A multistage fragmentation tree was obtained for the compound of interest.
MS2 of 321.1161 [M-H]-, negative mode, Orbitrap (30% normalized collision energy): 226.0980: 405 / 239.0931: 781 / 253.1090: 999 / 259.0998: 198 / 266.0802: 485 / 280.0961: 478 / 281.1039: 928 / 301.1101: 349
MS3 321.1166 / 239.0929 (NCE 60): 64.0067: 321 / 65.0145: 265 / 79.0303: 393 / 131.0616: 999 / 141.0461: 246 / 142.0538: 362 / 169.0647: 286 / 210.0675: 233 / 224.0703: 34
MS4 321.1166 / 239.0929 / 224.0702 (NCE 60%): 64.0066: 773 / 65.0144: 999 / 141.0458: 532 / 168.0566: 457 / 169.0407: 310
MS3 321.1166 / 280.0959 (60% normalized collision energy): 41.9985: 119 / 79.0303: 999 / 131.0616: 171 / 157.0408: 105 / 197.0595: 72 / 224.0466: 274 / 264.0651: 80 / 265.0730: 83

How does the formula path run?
C15H15F2N4O2-, minus C2H4F2O gives C13H11N4O-, minus CH3 gives C12H8N4O-
C15H15F2N4O2-, minus F2H3 gives C15H12N4O2-
Predicted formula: C15H16F2N4O2. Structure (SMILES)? N(C(=O)c1ccc(C)c(NC(C)=O)c1)c1cnn(C)c1C(F)F.
